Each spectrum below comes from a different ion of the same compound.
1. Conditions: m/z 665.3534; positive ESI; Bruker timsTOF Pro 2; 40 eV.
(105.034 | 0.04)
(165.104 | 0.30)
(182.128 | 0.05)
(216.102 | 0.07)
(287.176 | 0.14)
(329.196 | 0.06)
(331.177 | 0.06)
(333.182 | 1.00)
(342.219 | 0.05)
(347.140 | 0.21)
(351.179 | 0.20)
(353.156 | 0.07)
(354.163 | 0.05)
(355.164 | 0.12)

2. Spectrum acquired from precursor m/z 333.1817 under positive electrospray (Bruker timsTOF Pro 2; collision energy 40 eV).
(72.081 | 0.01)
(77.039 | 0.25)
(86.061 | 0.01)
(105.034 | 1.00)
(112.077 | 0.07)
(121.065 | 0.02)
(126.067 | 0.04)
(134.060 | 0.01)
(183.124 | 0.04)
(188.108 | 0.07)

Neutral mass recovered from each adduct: 332.1731 from 665.3534 as [2M+H]+, 332.1744 from 333.1817 as [M+H]+.
Question: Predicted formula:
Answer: C18H24N2O4
Question: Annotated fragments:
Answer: from the [2M+H]+ precursor, 333.182 C18H25N2O4+, 287.176 C17H23N2O2+, 216.102 C13H14NO2+, 165.104 C9H13N2O+, 105.034 C7H5O+
Question: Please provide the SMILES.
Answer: CC(C)C(NC(=O)C1CCN(C(=O)c2ccccc2)CC1)C(=O)O
